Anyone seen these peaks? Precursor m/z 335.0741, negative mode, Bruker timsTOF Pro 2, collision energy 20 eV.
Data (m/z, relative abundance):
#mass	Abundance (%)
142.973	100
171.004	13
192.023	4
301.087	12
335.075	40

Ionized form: [M-H]-. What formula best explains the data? C15H17ClN4OS. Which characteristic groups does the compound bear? amide; thioether; benzene ring; aryl chloride. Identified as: 2-[(4-chlorophenyl)sulfanyl]-N-({5H,6H,7H-pyrrolo[2,1-c][1,2,4]triazol-3-yl}methyl)propanamide. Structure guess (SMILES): S(c1ccc(Cl)cc1)C(C)C(=O)NCc1nnc2n1CCC2.
